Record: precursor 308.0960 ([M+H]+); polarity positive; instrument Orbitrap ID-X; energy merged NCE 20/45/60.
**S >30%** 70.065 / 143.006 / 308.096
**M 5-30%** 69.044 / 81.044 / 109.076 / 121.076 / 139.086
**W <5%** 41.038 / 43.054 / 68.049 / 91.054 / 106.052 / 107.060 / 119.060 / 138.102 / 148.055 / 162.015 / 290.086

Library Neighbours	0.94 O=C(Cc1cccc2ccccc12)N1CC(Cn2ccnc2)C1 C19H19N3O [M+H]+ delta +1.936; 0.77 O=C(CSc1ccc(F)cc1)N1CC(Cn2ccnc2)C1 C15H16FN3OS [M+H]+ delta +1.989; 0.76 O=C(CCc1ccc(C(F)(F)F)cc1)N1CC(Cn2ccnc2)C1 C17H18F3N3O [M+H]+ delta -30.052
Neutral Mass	307.0888
Candidate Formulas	C15H15ClFN3O (-0.1 ppm), C7H19ClFN5O3S (+2.0 ppm), C11H16F2N3O3P (-3.3 ppm); 21 CHNOPSFCl formulas within 5 ppm
Formula	C15H15ClFN3O
Fragments	143.006 C7H5ClF+; 121.076 C7H9N2+; 109.076 C6H9N2+; 70.065 C4H8N+; 69.044 C3H5N2+
Rdbe	9
Smiles	O=C(Cc1c(F)cccc1Cl)N1CC(Cn2ccnc2)C1
